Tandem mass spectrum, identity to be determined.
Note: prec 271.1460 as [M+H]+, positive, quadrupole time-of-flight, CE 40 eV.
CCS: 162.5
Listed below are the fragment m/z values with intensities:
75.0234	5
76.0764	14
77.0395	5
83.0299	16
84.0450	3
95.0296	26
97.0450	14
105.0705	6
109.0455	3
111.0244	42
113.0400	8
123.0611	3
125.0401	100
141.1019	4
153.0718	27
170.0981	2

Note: [M+H]+ assumed; M = 271.1460 - 1.0073 = 270.1387 Da.
Candidates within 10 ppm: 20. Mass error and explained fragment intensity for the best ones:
C13H19FN2O3 +2.8 ppm, 100%
C11H16F2N6 -6.4 ppm, 46%
C16H18N2O2 +7.0 ppm, 78%
C21H18 -7.9 ppm, 69%
C8H22N4O4S +9.4 ppm, 86%
m/z 83.0299 -> C5H4F+ (from C13H19FN2O3); no match within C8H22N4O4S.
Of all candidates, C13H19FN2O3 explains the product ions best (+2.8 ppm, RDBE 5).
Diagnostic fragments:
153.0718 C9H10FO+, loss of C4H10N2O2
125.0401 C7H6FO+, loss of C6H14N2O2
111.0244 C6H4FO+, loss of C7H16N2O2
95.0296 C6H4F+, loss of C7H16N2O3
83.0299 C5H4F+, loss of C8H16N2O3
Which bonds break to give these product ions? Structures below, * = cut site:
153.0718 *C(C)COc1ccc(F)cc1
125.0401 *COc1ccc(F)cc1
111.0244 *Oc1ccc(F)cc1
95.0296 *c1ccc(F)cc1
Verdict: CC(O)CNC(=O)NC(C)COc1ccc(F)cc1 (formula C13H19FN2O3).
